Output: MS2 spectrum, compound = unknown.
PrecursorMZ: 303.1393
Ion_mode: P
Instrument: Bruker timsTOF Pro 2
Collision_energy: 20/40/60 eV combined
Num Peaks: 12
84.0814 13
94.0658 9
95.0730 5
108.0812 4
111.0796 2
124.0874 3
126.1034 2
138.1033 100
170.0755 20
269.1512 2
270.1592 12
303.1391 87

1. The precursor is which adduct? [M+H]+
2. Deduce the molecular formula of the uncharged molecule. C14H18N6S
3. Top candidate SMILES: Cc1nnc(SCc2nnc(C(C)C)n2C)c(C#N)c1C
4. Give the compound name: 5,6-dimethyl-3-({[4-methyl-5-(propan-2-yl)-4H-1,2,4-triazol-3-yl]methyl}sulfanyl)pyridazine-4-carbonitrile
